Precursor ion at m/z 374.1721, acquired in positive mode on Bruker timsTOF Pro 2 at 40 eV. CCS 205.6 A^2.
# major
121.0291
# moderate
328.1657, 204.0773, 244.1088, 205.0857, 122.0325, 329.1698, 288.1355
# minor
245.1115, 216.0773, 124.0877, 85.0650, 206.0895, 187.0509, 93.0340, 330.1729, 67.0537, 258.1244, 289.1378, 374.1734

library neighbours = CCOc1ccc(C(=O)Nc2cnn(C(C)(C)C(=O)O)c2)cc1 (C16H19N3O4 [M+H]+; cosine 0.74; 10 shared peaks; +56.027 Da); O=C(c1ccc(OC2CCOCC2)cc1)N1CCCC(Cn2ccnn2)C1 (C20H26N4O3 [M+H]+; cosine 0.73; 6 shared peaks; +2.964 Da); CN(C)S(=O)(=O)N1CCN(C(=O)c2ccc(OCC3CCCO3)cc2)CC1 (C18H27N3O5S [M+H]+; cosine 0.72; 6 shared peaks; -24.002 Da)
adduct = [M+H]+
candidate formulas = C18H29FNO2PS (+2.0 ppm), C17H28FN3OS2 (-2.6 ppm), C19H23N3O5 (+2.8 ppm); 72 CHNOPSFCl formulas within 10 ppm
formula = C19H23N3O5
fragments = 328.1657 C18H22N3O3+, 288.1355 C15H18N3O3+, 244.1088 C13H14N3O2+, 216.0773 C11H10N3O2+, 205.0857 C12H13O3+, 204.0773 C10H10N3O2+, 121.0291 C7H5O2+
neutral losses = CH2O2 (formic acid (or H2O + CO)) to 328.1657
smiles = CC(C)(C(=O)O)n1cc(NC(=O)c2ccc(OC3CCOCC3)cc2)cn1
